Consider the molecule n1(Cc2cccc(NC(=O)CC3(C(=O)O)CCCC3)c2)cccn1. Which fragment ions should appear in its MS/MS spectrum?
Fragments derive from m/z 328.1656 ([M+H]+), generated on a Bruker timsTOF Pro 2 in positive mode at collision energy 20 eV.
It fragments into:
**S (over 30%)** 174.103 [C10H12N3+] / 260.129 [C15H18NO3+] / 282.161 [C17H20N3O+] / 310.155 [C18H20N3O2+] / 328.166 [C18H22N3O3+]
**M (5 to 30%)** 81.070 [C6H9+] / 106.066 [C7H8N+] / 127.076 [C7H11O2+] / 214.123 [C14H16NO+] / 242.118 [C15H16NO2+]
